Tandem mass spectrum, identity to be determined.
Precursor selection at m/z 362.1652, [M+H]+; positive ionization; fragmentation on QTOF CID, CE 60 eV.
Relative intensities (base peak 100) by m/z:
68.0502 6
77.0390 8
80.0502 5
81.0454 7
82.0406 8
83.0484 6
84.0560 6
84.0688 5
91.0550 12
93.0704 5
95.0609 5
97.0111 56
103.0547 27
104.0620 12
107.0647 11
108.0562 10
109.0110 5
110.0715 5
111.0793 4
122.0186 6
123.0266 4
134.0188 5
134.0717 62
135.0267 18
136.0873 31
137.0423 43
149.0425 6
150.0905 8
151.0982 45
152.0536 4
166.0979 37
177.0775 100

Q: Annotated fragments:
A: 177.0775 C8H9N4O+, 166.0979 C8H12N3O+, 151.0982 C7H11N4+, 137.0423 C8H9S+, 136.0873 C7H10N3+, 135.0267 C8H7S+, 134.0717 C7H8N3+, 97.0111 C5H5S+
Q: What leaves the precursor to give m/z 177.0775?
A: C9H15NOS
Q: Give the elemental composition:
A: C17H23N5O2S
Q: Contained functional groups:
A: methoxy, urea, pyrrolidine, thiophene
Q: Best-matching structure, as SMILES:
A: c1(COC)nc2n(n1)CCCC2NC(=O)N1CCCC1c1cccs1
